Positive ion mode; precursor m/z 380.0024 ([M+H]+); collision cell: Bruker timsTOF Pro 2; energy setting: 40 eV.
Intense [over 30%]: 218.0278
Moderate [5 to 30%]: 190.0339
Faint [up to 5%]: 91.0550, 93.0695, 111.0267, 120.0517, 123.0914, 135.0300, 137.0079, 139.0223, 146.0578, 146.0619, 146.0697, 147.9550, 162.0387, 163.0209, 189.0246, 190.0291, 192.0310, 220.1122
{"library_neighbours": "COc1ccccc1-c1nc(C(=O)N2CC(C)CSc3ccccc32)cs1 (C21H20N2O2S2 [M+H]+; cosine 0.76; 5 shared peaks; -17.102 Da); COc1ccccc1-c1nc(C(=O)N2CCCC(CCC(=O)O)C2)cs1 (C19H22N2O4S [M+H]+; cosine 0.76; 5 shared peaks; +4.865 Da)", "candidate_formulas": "C9H10ClF4N5OS2 (-0.1 ppm), C16H11Cl2N3O2S (+0.6 ppm), C9H16Cl2N3O5PS (+6.8 ppm); 166 CHNOPSFCl formulas within 10 ppm", "formula": "C16H11Cl2N3O2S", "smiles": "COc1ccccc1-c1nc(C(=O)Nc2cc(Cl)c(Cl)cn2)cs1"}
